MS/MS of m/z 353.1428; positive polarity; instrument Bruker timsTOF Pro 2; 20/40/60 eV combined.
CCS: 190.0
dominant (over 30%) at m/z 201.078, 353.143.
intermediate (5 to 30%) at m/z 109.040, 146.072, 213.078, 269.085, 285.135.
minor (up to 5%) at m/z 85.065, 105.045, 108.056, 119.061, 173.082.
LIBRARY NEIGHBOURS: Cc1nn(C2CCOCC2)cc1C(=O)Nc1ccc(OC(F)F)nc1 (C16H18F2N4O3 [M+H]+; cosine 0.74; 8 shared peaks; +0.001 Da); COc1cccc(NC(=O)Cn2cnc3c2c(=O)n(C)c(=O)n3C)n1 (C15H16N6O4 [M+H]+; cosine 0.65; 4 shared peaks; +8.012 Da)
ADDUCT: [M+H]+
FORMULA: C16H18F2N4O3
FRAGMENTS: 285.135 C15H17N4O2+, 269.085 C11H11F2N4O2+, 119.061 C7H7N2+, 109.040 C5H5N2O+, 108.056 C5H6N3+
SMILES: Cc1c(C(=O)Nc2ccc(OC(F)F)nc2)cnn1C1CCOCC1
NAME: N-[6-(difluoromethoxy)pyridin-3-yl]-5-methyl-1-(oxan-4-yl)-1H-pyrazole-4-carboxamide
